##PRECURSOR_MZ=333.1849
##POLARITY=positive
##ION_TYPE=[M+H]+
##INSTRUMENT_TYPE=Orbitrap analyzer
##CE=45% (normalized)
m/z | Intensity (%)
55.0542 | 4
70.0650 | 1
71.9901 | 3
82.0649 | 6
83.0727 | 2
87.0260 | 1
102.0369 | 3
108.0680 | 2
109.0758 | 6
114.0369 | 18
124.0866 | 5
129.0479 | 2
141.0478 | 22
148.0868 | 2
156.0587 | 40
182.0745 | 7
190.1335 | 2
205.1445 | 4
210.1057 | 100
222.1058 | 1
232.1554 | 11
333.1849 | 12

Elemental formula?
C16H24N6S
Present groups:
piperidine; pyrimidine
Putative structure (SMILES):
n1cc(C)cnc1N(C)C1CCCN(c2nc(C(C)C)ns2)C1
State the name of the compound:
N,5-dimethyl-N-{1-[3-(propan-2-yl)-1,2,4-thiadiazol-5-yl]piperidin-3-yl}pyrimidin-2-amine
